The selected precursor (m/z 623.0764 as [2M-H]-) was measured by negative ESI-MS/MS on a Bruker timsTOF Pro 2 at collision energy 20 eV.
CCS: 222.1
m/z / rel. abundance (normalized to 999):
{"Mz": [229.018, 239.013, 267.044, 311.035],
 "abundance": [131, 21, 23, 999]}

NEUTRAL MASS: 312.0416
FORMULA: C12H12N2O6S
GROUPS: carboxylic acid; sulfonamide; benzene ring
SMILES: CCOc1ccc(S(=O)(=O)Nc2cnoc2)cc1C(=O)O
